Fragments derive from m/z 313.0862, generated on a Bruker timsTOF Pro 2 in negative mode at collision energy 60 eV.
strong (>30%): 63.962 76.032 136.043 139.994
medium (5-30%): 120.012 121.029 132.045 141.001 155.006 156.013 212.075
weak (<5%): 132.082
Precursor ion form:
[M-H]-
Neutral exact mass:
314.0936
Elemental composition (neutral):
C13H18N2O5S
Molecular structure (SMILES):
N(CC(=O)O)C(=O)c1ccc(S(=O)(=O)NC(C)(C)C)cc1
